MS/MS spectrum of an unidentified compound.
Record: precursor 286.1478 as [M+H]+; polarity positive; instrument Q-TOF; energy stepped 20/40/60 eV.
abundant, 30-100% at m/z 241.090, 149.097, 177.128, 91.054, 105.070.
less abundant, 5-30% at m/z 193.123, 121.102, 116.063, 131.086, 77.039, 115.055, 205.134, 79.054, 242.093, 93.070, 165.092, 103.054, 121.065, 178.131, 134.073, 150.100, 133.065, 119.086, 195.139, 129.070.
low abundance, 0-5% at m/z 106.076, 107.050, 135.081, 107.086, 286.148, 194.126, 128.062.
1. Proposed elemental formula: C14H23NO3S
2. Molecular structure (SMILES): CCOc1cc(C)c(S(=O)(=O)N(C)C)cc1C(C)C
